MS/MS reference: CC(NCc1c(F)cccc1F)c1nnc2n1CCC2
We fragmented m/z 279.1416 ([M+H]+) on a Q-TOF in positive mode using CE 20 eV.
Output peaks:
110.072|1.00;
127.036|0.08;
170.078|0.45;
279.142|0.04
CCS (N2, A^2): 157.7
